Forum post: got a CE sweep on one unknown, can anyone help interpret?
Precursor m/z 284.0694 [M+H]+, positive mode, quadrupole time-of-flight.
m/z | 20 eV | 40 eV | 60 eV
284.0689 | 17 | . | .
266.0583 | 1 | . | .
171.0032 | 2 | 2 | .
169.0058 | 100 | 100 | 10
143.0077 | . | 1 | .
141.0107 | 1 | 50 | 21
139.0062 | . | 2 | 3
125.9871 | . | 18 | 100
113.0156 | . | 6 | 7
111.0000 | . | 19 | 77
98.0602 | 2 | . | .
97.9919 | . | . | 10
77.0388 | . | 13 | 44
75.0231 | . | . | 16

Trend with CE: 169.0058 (C8H6ClO2+) dominant early, 125.9871 (C6H3ClO+) dominant late.
{"fragments": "169.0058 C8H6ClO2+; 141.0107 C7H6ClO+; 125.9871 C6H3ClO+; 111.0000 C6H4Cl+; 97.9919 C5H3Cl+; 77.0388 C6H5+; 75.0231 C6H3+", "formula": "C13H14ClNO4", "smiles": "COc1cc(C(=O)N2CCC(C(=O)O)C2)ccc1Cl"}
